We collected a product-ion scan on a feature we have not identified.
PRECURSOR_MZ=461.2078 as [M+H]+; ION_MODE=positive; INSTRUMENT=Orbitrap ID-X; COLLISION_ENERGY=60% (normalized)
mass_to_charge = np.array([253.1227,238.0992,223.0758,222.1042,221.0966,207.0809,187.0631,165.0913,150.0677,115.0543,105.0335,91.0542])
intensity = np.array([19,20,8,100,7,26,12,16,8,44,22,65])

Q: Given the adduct [M+H]+, what is the neutral mass? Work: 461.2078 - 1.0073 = 460.2005 Da.
Entry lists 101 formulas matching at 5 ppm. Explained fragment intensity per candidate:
C20H28N8O3S 0.0 ppm, 100%
C26H34FO2PS +0.9 ppm, 97%
C24H29FN2O6 -1.0 ppm, 100%
C18H30FN6O5P +1.3 ppm, 95%
C27H28N2O5 +1.5 ppm, 100%
Candidate C27H28N2O5 preferred (+1.5 ppm, RDBE 15); candidates such as C20H28N8O3S achieve the same coverage only with more heteroatom kinds.
Consistent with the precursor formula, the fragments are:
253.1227 C17H17O2+, loss of C10H12N2O3
238.0992 C16H14O2+, loss of C11H15N2O3
222.1042 C16H14O+, loss of C11H15N2O4
207.0809 C15H11O+, loss of C12H18N2O4
115.0543 C9H7+, loss of C18H22N2O5
105.0335 C7H5O+, loss of C20H24N2O4
91.0542 C7H7+, loss of C20H22N2O5; benzyl/tropylium
Verdict: COc1cc2c(cc1OC)C(c1ccccc1)N(C(=O)NC(Cc1ccccc1)C(=O)O)CC2 (formula C27H28N2O5).
